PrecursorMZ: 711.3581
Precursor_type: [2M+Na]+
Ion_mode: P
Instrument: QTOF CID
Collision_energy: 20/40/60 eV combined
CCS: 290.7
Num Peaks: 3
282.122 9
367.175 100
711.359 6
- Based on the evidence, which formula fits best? C18H24N4O3
- Fragmentation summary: 367.175 C18H24N4NaO3+; 282.122 C14H17N3NaO2+
- Can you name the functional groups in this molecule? tertiary amine, pyridine, morpholine
- Give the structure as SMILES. O=c1[nH]cc(CN2CCOCC2)cc1-c1noc(C2CCCCC2)n1
- Identified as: 3-(5-cyclohexyl-1,2,4-oxadiazol-3-yl)-5-[(morpholin-4-yl)methyl]-1,2-dihydropyridin-2-one
